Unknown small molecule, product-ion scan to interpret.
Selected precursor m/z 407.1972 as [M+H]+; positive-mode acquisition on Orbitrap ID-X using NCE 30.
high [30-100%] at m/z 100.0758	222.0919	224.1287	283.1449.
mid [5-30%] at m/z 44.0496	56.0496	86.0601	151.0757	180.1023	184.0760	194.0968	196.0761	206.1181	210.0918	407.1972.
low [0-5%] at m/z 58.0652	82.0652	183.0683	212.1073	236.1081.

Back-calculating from [M+H]+, 407.1972 - 1.0073 yields a neutral mass of 406.1899 Da.
54 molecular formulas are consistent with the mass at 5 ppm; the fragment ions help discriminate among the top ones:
C15H28FN6O4P +1.4 ppm, 90%
C24H26N2O4 +1.6 ppm, 100%
C14H24F2N8O4 +2.6 ppm, 90%
C10H29ClFN10O2P +3.5 ppm, 92%
Fragment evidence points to C24H26N2O4; deviation +1.6 ppm, 13 rings plus double bonds.
Explained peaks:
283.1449 C17H19N2O2+, loss of C7H8O2
224.1287 C12H18NO3+, loss of C12H9NO
222.0919 C15H12NO+, loss of C9H15NO3
210.0918 C14H12NO+, loss of C10H15NO3
206.1181 C12H16NO2+, loss of C12H11NO2
196.0761 C13H10NO+, loss of C11H17NO3
180.1023 C10H14NO2+, loss of C14H13NO2
100.0758 C5H10NO+, loss of C19H17NO3
56.0496 C3H6N+, loss of C21H21NO4
Everything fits carvedilol, C24H26N2O4, SMILES COc1ccccc1OCCNCC(O)COc1cccc2[nH]c3ccccc3c12.
